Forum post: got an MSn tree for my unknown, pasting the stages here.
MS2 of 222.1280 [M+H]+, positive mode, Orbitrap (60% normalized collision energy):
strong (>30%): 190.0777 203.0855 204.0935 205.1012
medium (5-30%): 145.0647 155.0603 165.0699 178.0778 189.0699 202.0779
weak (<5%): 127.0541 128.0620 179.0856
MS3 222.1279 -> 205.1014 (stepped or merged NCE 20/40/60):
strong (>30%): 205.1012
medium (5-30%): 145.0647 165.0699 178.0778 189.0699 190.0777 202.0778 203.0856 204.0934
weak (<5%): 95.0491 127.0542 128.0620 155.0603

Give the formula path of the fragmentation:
C16H16N+ -(H3N)-> C16H13+
{"formula": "C16H15N", "class": "Benzenoids / Dibenzocycloheptenes", "smiles": "CC12NC(Cc3ccccc31)c1ccccc12"}
